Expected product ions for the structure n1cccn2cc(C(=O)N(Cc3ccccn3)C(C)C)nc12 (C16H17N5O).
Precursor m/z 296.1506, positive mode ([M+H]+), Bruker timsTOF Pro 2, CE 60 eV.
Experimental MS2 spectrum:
#Mass Height
64.018 44
65.039 112
66.034 105
79.029 77
91.029 319
92.050 539
107.061 39
118.040 659
120.056 169
145.051 24
146.036 999
209.083 27
CCS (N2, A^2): 165.6
